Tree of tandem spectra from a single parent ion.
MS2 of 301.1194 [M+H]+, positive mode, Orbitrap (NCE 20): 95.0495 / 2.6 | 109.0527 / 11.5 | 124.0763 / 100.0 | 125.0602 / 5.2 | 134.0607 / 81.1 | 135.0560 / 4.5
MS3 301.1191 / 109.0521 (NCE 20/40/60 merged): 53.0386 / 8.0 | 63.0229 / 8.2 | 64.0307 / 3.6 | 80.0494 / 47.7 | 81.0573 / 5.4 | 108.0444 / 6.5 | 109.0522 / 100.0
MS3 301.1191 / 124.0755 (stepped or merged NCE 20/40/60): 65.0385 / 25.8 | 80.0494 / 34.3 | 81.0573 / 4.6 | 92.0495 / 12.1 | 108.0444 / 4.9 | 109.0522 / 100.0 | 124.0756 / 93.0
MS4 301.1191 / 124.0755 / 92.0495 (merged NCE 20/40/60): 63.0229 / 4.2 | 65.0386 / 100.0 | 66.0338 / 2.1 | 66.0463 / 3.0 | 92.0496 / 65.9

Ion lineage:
C16H17N2O4+, minus C10H10NO3 gives C6H7NO+
C16H17N2O4+, minus C9H7NO3 gives C7H10NO+, minus CH4O gives C6H6N+
What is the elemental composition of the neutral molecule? C16H16N2O4. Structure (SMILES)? COc1ccc(C=NOC(=O)Nc2ccccc2OC)cc1.
